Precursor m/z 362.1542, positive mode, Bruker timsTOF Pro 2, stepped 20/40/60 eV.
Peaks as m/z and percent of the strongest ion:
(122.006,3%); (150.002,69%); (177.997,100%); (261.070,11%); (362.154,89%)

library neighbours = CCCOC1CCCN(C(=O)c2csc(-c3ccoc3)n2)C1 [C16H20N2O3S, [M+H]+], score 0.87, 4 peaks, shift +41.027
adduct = [M+H]+
neutral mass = 361.1460
candidate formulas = C23H20FNO2 (-2.4 ppm), C18H23N3O3S (+2.5 ppm), C15H22ClF2N5O (-3.2 ppm), C10H19F4N7O3 (-4.5 ppm), C23H23NOS (-8.6 ppm); 78 CHNOPSFCl formulas within 10 ppm
formula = C18H23N3O3S
fragments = 261.070 C13H13N2O2S+; 177.997 C8H4NO2S+; 150.002 C7H4NOS+
smiles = O=C(c1cnc(-c2ccco2)s1)N1CCC(N2CCCOCC2)CC1
name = 4-{1-[2-(furan-2-yl)-1,3-thiazole-5-carbonyl]piperidin-4-yl}-1,4-oxazepane
